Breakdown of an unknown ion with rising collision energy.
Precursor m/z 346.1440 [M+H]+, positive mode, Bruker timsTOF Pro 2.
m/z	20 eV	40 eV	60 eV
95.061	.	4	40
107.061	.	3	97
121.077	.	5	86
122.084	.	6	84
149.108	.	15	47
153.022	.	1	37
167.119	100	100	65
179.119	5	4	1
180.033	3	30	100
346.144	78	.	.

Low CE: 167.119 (C9H15N2O+) most intense. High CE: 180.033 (C8H7ClN3+) most intense.
Fragments	180.033 C8H7ClN3+; 167.119 C9H15N2O+; 153.022 C7H6ClN2+; 149.108 C9H13N2+; 122.084 C7H10N2+; 121.077 C7H9N2+; 107.061 C6H7N2+; 95.061 C5H7N2+
Formula	C17H20ClN5O
Smiles	Cn1ccnc1C1OCCCC1CNc1ncc(Cl)c(C)c1C#N
